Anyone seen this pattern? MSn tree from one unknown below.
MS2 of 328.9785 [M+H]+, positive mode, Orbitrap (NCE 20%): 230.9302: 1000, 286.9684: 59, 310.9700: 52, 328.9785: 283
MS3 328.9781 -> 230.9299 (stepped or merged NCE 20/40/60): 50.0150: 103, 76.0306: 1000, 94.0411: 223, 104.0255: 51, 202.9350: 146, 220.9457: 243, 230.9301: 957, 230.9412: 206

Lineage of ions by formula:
C11H10IN2O2+ -(C4H6N2O)-> C7H4IO+
- what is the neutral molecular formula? C11H9IN2O2
- Compound: 3-iodo-N-(5-methyl-1,2-oxazol-3-yl)benzamide
- Canonical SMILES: Cc1cc(NC(=O)c2cccc(I)c2)no1
